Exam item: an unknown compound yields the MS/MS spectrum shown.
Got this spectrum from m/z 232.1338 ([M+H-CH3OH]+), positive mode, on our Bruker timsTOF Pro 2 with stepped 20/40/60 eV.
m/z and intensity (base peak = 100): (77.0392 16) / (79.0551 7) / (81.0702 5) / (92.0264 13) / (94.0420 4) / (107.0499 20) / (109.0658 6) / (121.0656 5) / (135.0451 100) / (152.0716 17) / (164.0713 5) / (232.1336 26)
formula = C15H21NO3
smiles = COc1cccc(C(=O)NCCC2(OC)CCC2)c1
